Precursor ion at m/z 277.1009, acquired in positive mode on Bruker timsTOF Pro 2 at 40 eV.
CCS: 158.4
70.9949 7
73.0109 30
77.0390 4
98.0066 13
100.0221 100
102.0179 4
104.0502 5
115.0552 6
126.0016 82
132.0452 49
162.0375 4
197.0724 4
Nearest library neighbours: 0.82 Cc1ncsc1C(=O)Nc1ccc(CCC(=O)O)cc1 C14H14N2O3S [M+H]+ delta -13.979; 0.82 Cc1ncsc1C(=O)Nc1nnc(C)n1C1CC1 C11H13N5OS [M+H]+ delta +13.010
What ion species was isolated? [M+H]+
Candidate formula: C14H16N2O2S
Propose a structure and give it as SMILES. Cc1ncsc1C(=O)Nc1cccc(CCCO)c1
